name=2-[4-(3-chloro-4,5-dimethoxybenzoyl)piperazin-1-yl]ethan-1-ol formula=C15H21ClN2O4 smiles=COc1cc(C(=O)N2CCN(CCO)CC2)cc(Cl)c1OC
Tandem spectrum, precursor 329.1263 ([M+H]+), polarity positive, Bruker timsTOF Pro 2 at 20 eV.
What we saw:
113.1082 15
199.0165 100
243.0426 5
286.0837 3
329.1271 65
